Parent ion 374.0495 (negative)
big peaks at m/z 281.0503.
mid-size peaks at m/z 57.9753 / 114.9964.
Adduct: [M+Cl]-
Neutral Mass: 339.0801
Formula: C13H14FN5O3S
Smiles: C(Sc1nnc(CNc2ccc(F)cc2)o1)C(=O)NC(=O)NC
Name: N-[({5-[(4-fluoroanilino)methyl]-1,3,4-oxadiazol-2-yl}sulfanyl)acetyl]-N'-methylurea
Instrument: Orbitrap ID-X
Collision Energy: merged NCE 15/20/60
